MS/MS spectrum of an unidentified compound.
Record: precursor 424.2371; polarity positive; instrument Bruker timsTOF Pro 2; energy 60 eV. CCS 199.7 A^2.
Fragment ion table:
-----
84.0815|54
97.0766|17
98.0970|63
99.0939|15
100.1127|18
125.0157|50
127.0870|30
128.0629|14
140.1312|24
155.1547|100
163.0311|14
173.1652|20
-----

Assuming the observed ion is [M+H]+, M is 424.2371 - 1.0073 = 423.2298 Da.
How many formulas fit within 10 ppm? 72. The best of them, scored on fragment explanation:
C18H35FN3O5P 0.0 ppm, 93%
C17H31F2N5O5 +1.2 ppm, 93%
C22H34ClN3O3 +2.3 ppm, 96%
C21H34N3O4P +2.7 ppm, 96%
C15H28F3N9O2 -4.7 ppm, 93%
Fragment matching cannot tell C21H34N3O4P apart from C22H34ClN3O3; the correct formula is C22H34ClN3O3 (+2.3 ppm, RDBE 7).
Fragment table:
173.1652 C9H21N2O+, loss of C13H14ClNO2
155.1547 C9H19N2+, loss of C13H16ClNO3
140.1312 C8H16N2+, loss of C14H19ClNO3
127.0870 C6H11N2O+, loss of C16H24ClNO2
125.0157 C7H6Cl+, loss of C15H29N3O3; chlorobenzyl
100.1127 C6H14N+, loss of C16H21ClN2O3
98.0970 C6H12N+, loss of C16H23ClN2O3
97.0766 C5H9N2+, loss of C17H26ClNO3
84.0815 C5H10N+, loss of C17H25ClN2O3
Annotated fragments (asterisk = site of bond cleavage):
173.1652 *N1CCN(CC(C)(C)O)C(C)C1
155.1547 *N1CCN(CC(*)(C)C)C(C)C1
127.0870 *C(=O)N1CCN(*)C(C)C1
97.0766 *N1CCN(*)C(C)C1
Verdict: CC1CN(C(=O)NCC2(c3cccc(Cl)c3)CCOCC2)CCN1CC(C)(C)O (formula C22H34ClN3O3).
